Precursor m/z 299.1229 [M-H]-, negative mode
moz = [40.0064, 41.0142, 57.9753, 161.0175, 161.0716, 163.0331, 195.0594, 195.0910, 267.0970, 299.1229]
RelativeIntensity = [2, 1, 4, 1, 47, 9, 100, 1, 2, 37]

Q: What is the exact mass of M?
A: 300.1296
Q: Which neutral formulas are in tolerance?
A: C9H22ClFN6S (+0.8 ppm), C17H20N2OS (+1.8 ppm), C15H25O2PS (-3.7 ppm), C7H21FN8S2 (-4.3 ppm); 18 CHNOPSFCl formulas within 5 ppm
Q: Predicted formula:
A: C17H20N2OS
Q: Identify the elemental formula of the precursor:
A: C17H19N2OS-
Q: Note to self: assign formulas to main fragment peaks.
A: 195.0594 C9H11N2OS-, 163.0331 C8H7N2S-, 57.9753 CNS-
Q: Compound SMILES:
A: C(=S)(NCCc1ccccc1)NCc1ccccc1OC
Q: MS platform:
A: Orbitrap ID-X
Q: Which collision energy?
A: stepped or merged NCE 15/20/60
